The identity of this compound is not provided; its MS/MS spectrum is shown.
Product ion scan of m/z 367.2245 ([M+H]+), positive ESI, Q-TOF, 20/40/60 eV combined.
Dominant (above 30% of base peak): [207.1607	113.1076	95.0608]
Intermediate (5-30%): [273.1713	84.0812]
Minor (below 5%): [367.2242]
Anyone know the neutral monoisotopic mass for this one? 366.2168
Identify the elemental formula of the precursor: C20H27N6O+
Fragment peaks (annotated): 273.1713 C15H21N4O+, 207.1607 C11H19N4+, 113.1076 C6H13N2+, 95.0608 C5H7N2+, 84.0812 C5H10N+
Ion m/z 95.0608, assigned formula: C5H7N2+
Which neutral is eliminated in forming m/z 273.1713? C5H6N2
Which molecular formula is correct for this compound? C20H26N6O
Total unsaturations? 11
Identify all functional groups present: tertiary amine; benzene ring; piperazine; pyrazole
Structure, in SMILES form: Cc1ccc(-c2noc(C(C)N3CCN(Cc4c[nH]nc4C)CC3)n2)cc1
